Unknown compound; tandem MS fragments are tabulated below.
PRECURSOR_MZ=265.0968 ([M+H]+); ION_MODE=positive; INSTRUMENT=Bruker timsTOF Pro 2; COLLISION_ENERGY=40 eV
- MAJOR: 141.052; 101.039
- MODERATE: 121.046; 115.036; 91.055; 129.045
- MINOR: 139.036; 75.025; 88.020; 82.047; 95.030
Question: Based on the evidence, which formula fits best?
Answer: C11H12F4N2O
Question: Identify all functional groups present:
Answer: urea, benzene ring, aryl fluoride
Question: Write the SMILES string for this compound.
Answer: O=C(NCCc1ccc(F)c(F)c1)NCC(F)F
